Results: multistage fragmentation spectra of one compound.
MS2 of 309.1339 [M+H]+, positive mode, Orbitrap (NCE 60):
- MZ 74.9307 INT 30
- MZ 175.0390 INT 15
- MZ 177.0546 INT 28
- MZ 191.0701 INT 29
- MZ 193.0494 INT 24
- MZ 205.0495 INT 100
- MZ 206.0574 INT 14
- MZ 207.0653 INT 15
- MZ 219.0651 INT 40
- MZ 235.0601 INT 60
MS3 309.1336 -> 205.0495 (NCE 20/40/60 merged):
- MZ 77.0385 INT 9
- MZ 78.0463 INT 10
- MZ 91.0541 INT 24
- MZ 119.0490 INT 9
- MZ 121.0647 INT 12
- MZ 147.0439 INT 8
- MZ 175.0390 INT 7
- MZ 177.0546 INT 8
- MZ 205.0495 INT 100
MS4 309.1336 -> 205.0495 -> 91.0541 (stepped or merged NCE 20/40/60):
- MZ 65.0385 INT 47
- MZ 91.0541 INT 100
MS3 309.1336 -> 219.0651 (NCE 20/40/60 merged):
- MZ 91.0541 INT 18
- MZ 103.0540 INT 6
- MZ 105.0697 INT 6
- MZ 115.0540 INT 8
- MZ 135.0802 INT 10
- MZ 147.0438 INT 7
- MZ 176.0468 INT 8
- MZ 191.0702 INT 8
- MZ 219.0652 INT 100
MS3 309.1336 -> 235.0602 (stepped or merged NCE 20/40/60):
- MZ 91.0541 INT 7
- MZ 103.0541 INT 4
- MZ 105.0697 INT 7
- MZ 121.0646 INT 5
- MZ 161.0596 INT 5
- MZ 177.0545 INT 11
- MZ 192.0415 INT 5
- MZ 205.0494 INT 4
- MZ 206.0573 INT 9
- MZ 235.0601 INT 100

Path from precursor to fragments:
C16H21O6+ -(C5H12O2)-> C11H9O4+
C16H21O6+ -(C4H10O2)-> C12H11O4+
C16H21O6+ -(C4H10O)-> C12H11O5+
Formula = C16H20O6
Smiles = COc1cc2oc(=O)ccc2c(OC)c1CC(O)C(C)(C)O
Name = Ent-toddalolactone
Main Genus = Toddalia
